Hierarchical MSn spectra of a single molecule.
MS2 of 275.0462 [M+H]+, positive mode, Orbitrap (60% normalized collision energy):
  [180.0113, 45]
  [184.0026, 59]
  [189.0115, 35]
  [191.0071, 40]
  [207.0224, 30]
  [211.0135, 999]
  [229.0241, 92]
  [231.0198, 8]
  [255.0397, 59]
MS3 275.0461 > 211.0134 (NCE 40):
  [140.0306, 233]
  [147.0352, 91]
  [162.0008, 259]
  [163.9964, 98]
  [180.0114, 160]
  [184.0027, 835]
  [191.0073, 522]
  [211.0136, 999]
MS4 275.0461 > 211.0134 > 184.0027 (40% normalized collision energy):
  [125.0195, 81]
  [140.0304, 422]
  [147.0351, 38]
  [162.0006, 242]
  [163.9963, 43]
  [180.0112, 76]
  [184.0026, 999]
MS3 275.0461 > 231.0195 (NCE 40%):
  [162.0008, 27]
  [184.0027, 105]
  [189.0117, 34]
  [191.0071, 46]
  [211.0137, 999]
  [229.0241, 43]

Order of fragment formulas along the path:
C11H10F3N2OS+ -(C2H5FO)-> C9H5F2N2S+ -(CHN)-> C8H4F2NS+
C11H10F3N2OS+ -(C2H4O)-> C9H6F3N2S+
FORMULA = C11H9F3N2OS
SMILES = C1(O)CN(c2nc3c(C(F)(F)F)cccc3s2)C1
